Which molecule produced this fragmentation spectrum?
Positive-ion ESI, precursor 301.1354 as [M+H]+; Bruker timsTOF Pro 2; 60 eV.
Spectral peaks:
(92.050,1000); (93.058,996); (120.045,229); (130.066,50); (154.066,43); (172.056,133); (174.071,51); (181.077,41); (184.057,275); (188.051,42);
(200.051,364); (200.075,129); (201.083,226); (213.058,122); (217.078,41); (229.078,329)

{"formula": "C17H17FN2O2", "smiles": "Cc1ncccc1C(=O)Nc1cc(F)ccc1OCC1CC1"}
